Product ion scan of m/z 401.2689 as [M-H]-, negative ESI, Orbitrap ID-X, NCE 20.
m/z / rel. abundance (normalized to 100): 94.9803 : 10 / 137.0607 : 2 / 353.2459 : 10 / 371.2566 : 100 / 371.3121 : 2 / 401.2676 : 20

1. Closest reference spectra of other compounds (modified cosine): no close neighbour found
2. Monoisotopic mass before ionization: 402.2770
3. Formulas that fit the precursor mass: C23H40F2OS (-1.5 ppm), C25H38O4 (-2.1 ppm), C18H38N6O2S (-3.8 ppm), C12H36FN10O2P (+4.3 ppm); 16 CHNOPSFCl formulas within 5 ppm
4. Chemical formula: C25H38O4
5. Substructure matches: ketone, alcohol
6. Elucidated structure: CC1=CCC2(C)C(=O)C(O)=C(C(C)CO)C2CC=C(C)C(O)CCC(C)=CCC1
7. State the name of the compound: Terpestacin
